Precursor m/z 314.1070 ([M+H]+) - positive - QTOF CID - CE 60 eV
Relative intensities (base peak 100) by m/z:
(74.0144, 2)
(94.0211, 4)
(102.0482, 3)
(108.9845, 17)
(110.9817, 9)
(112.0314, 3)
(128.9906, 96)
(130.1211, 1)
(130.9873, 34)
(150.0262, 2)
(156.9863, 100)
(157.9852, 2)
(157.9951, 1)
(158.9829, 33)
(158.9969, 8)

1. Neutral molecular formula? C14H17ClFN3O2
2. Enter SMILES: Fc1ccc(Cl)cc1C(=O)N1CCN(C(=O)NCC)CC1
3. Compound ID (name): 4-(5-chloro-2-fluorobenzoyl)-N-ethylpiperazine-1-carboxamide
